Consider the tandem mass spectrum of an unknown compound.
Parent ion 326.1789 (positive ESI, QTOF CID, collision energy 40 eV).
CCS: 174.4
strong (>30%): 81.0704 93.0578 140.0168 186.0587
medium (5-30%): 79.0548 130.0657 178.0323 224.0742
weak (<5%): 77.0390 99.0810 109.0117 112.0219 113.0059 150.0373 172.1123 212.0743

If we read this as [M+H]+, the neutral should be 326.1789 - 1.0073 = 325.1716 Da.
Filtering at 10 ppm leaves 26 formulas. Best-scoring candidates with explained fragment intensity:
C17H27NO3S +1.4 ppm, 100%
C10H24FN7O2S +6.2 ppm, 69%
C13H23N7OS +9.7 ppm, 76%
Looks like C17H27NO3S is the answer: fragments fit, +1.4 ppm, RDBE 5.
Subformula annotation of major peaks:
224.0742 C11H14NO2S+, loss of C6H14O
186.0587 C8H12NO2S+, loss of C9H16O
178.0323 C9H8NOS+, loss of C8H20O2
140.0168 C6H6NOS+, loss of C11H22O2
130.0657 C9H8N+, loss of C8H20O3S
93.0578 C6H7N+, loss of C11H21O3S
81.0704 C6H9+, loss of C11H19NO3S
79.0548 C6H7+, loss of C11H21NO3S
77.0390 C6H5+, loss of C11H23NO3S; phenyl
Substructures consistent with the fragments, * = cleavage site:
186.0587 *Nc1ccccc1S(=O)(=O)CC
93.0578 *Nc1ccccc1*
81.0704 *C1CCC(*)CC1
77.0390 *c1ccccc1*
What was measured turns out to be CCS(=O)(=O)c1ccccc1NC1CCC(OC(C)C)CC1, i.e. C17H27NO3S.
